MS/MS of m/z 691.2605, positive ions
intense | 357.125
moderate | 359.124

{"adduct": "[2M+Na]+", "formula": "C17H22N2O3S", "instrument": "Bruker timsTOF Pro 2", "collision_energy": "20 eV", "ccs": "257.3"}
